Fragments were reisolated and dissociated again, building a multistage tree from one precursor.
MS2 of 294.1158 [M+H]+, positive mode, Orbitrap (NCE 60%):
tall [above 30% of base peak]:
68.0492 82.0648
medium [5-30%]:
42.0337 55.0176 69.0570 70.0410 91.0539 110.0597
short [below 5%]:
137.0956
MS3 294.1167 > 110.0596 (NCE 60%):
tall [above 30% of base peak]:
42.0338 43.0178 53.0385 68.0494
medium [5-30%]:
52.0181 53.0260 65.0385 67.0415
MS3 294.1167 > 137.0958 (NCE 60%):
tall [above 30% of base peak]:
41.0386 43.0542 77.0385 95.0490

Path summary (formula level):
C15H20NO3S+ -(C9H12O2S)-> C6H8NO+
FORMULA	C15H19NO3S
SMILES	c1cc(S(=O)(=O)Cc2c(C)noc2C)ccc1C(C)C
